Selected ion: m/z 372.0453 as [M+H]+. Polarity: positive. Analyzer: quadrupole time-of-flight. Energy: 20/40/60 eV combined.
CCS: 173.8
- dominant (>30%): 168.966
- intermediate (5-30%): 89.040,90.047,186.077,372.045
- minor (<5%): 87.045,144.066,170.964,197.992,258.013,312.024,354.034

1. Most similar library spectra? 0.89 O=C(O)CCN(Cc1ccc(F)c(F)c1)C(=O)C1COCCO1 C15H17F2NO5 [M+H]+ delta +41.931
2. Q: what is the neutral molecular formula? C15H18BrNO5
3. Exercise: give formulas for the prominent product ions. 197.992 C8H9BrN+; 186.077 C8H12NO4+; 168.966 C7H6Br+; 90.047 C7H6+; 89.040 C7H5+
4. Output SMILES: O=C(O)CCN(Cc1cccc(Br)c1)C(=O)C1COCCO1
